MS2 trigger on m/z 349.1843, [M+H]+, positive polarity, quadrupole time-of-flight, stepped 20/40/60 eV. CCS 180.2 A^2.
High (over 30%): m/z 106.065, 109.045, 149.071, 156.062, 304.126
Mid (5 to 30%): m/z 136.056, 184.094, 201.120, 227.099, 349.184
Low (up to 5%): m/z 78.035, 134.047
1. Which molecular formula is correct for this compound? C18H22F2N4O
2. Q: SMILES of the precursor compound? CN(C)C(CNC(=O)NC(C)c1cccnc1)c1c(F)cccc1F
3. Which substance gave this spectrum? 3-[2-(2,6-difluorophenyl)-2-(dimethylamino)ethyl]-1-[1-(pyridin-3-yl)ethyl]urea
